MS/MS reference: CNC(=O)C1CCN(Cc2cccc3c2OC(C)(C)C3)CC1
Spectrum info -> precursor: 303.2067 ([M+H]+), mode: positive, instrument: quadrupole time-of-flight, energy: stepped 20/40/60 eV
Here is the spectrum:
161.097 1.00, 303.207 0.58, 119.050 0.33, 91.055 0.21, 105.071 0.05, 272.166 0.02, 133.102 0.02, 133.066 0.02
Collision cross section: 173.1
